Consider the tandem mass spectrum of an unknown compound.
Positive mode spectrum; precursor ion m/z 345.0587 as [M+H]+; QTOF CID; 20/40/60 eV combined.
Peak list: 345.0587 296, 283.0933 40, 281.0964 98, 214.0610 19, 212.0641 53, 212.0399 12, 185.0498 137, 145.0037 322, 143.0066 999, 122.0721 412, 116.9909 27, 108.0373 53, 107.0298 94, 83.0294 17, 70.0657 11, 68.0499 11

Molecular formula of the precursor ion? C13H15ClFN4O2S+
m/z 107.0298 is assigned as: C7H4F+
Neutral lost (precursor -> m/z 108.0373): C6H10ClN4O2S
Molecular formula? C13H14ClFN4O2S
What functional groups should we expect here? sulfonamide, benzene ring, aryl fluoride, aryl chloride
SMILES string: O=S(=O)(Cc1ccc(F)c(Cl)c1)NC1CCCn2ncnc21
Which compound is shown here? 1-(3-chloro-4-fluorophenyl)-N-{5H,6H,7H,8H-[1,2,4]triazolo[1,5-a]pyridin-8-yl}methanesulfonamide
